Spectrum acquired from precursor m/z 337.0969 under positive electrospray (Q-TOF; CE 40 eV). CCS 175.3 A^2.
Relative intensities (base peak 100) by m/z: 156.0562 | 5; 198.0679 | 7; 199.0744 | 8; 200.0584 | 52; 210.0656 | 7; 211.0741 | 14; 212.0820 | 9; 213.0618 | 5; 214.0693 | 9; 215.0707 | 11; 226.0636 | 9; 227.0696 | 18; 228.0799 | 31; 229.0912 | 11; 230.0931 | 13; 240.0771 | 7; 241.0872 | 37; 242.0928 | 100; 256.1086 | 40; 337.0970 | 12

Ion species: [M+H]+. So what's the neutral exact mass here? 336.0892. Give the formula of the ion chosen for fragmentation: C14H17N4O4S+. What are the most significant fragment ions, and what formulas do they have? 256.1086 C14H14N3O2+; 242.0928 C13H12N3O2+; 240.0771 C13H10N3O2+; 230.0931 C12H12N3O2+; 212.0820 C12H10N3O+; 210.0656 C12H8N3O+; 200.0584 C11H8N2O2+. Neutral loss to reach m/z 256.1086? H3NO2S. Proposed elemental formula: C14H16N4O4S. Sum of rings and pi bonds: 9. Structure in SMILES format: COc1cc(OC)c2ncc(C#N)c(NCCS(N)(=O)=O)c2c1.
